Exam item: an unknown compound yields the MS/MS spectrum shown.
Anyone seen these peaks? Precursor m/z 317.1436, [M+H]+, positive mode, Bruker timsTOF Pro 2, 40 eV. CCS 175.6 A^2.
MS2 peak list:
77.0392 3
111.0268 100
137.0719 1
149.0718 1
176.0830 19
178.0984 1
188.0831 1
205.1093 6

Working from [M+H]+: M = 317.1436 - 1.0073 = 316.1363 Da.
43 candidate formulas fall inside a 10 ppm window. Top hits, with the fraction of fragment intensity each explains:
C16H20N4OS +1.7 ppm, 100%
C13H18F2N4O3 +5.1 ppm, 100%
C9H17FN10S +6.6 ppm, 100%
Same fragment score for C16H20N4OS and C13H18F2N4O3; reported formula C16H20N4OS (error +1.7 ppm, RDBE 9).
So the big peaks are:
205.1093 C10H13N4O+, loss of C6H8S
176.0830 C9H10N3O+, loss of C7H11NS
111.0268 C6H7S+, loss of C10H14N4O
It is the C16H20N4OS compound drawn as Cc1ccsc1CN(C)Cc1nc(N)c2c(C)c(C)oc2n1.
